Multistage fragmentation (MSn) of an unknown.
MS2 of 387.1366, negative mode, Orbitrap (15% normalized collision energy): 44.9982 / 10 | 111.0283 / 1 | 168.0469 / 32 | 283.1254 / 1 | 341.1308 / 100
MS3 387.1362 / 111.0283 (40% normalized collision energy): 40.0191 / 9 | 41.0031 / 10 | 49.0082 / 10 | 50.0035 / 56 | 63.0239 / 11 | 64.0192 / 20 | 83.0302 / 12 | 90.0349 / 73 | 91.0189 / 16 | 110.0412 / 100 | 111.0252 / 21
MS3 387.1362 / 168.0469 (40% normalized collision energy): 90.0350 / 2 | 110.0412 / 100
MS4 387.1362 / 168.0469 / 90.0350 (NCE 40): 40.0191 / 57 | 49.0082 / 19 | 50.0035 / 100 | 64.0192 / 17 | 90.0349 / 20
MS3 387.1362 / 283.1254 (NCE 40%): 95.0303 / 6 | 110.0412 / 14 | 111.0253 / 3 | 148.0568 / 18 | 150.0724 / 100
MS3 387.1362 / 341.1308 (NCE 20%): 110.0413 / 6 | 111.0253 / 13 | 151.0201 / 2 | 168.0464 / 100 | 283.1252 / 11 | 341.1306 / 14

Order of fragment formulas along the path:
C20H20FN2O5-, minus C12H13NO3 gives C8H7FNO2-, minus C2H3FO2 gives C6H4N-
C20H20FN2O5-, minus C3H4O4 gives C17H16FN2O-
C20H20FN2O5-, minus CH2O2 gives C19H18FN2O3-
Adduct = [M+HCOO]-
Formula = C19H19FN2O3
Smiles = O=C(COc1ccc(F)cc1)NC1CCC(=O)NC1c1ccccc1
